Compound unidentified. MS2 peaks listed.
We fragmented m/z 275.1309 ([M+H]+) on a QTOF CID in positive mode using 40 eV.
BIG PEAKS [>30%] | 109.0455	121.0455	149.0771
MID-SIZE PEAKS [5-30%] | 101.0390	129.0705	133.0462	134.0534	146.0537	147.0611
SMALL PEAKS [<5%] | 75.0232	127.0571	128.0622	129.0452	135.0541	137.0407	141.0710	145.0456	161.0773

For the [M+H]+ case the neutral comes to 275.1309 - 1.0073 = 274.1236 Da.
Taking C14H15FN4O from the 21 candidates at 10 ppm (+2.3 ppm error, RDBE 9).
Main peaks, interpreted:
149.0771 C10H10F+, loss of C4H6N4O
146.0537 C10H7F+, loss of C4H9N4O
121.0455 C8H6F+, loss of C6H10N4O
109.0455 C7H6F+, loss of C7H10N4O; fluorobenzyl
101.0390 C8H5+, loss of C6H11FN4O
Substructures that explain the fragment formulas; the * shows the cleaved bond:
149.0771 *CC1(c2ccc(F)cc2)CC1
The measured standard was N-{[1-(4-fluorophenyl)cyclopropyl]methyl}-2-(1H-1,2,3-triazol-1-yl)acetamide (C14H15FN4O), SMILES O=C(Cn1ccnn1)NCC1(c2ccc(F)cc2)CC1.
